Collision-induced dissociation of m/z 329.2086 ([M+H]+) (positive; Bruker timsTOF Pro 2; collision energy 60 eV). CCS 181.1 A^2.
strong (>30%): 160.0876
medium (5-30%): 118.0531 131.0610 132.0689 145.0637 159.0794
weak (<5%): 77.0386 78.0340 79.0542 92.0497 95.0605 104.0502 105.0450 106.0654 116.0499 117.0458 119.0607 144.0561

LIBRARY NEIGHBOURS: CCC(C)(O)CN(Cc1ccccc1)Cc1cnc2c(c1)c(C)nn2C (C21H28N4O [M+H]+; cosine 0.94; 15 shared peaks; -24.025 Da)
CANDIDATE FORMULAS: C17H24N6O (+0.5 ppm), C19H33ClS (+6.6 ppm), C10H29N6O4P (+7.7 ppm), C14H28N6OS (-9.8 ppm); 26 CHNOPSFCl formulas within 10 ppm
FORMULA: C17H24N6O
RDBE: 9
SMILES: Cc1nn(C)c2ncc(CN3CCCC(N4CCNC4=O)C3)cc12
